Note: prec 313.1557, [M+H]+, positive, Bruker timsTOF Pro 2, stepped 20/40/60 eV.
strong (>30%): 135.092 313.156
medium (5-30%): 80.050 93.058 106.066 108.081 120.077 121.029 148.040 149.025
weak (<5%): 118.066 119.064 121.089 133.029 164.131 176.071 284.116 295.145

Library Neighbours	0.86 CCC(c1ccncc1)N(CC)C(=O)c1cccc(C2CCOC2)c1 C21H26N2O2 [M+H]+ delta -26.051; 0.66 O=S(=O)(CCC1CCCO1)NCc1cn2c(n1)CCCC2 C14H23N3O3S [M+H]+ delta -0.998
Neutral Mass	312.1474
Candidate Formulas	C15H27ClF2S (-1.9 ppm), C16H25O4P (-2.0 ppm), C10H22ClFN6O2 (+2.4 ppm), C18H20N2O3 (+3.3 ppm), C15H24ClF3O (+5.3 ppm); 37 CHNOPSFCl formulas within 10 ppm
Formula	C18H20N2O3
Fragments	149.025 C8H5O3+; 148.040 C8H6NO2+; 135.092 C8H11N2+; 121.029 C7H5O2+; 108.081 C7H10N+; 106.066 C7H8N+; 93.058 C6H7N+; 80.050 C5H6N+
Groups	carboxylic acid, amide, benzene ring, pyridine
Smiles	CCC(c1ccncc1)N(CC)C(=O)c1cccc(C(=O)O)c1
